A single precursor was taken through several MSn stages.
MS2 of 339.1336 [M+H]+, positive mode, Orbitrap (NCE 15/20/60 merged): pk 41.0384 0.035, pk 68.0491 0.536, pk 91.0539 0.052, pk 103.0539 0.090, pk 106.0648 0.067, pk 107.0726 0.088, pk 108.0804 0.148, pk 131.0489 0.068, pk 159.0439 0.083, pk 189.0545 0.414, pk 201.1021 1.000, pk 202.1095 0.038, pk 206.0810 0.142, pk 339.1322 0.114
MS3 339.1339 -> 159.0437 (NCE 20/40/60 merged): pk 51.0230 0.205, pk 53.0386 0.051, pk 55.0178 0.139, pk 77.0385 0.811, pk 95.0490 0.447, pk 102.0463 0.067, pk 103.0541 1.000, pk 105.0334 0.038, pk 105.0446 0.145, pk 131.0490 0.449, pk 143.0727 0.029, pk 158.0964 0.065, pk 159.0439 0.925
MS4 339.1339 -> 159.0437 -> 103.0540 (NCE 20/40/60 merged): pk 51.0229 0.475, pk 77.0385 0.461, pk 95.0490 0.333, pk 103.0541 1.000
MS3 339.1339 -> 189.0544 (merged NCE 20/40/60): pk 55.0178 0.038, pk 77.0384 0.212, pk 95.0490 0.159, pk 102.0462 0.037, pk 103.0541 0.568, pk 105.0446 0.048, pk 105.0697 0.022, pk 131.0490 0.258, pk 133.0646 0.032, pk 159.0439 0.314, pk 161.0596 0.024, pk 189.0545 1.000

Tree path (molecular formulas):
C19H19N2O4+ -(C9H12N2O2)-> C10H7O2+ -(C2O2)-> C8H7+
C19H19N2O4+ -(C8H10N2O)-> C11H9O3+
1. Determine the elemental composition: C19H18N2O4
2. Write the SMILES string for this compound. c12cc(OCC#CCNC(=O)Nc3ccccc3C)ccc1OCO2
